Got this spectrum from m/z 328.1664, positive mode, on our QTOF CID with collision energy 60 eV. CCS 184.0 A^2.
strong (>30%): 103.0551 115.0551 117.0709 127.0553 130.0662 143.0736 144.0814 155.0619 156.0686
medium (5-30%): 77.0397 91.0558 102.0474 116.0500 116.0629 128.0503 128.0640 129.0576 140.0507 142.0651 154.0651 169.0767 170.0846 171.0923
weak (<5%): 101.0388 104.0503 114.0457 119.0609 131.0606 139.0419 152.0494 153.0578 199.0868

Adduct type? [M+H]+. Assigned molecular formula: C18H21N3O3. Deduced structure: OC(=O)C1CCC(NC(=O)c2ccc(C)c(-c3cnn(C)c3)c2)C1. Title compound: rac-(1R,3S)-3-[4-methyl-3-(1-methyl-1H-pyrazol-4-yl)benzamido]cyclopentane-1-carboxylic acid.
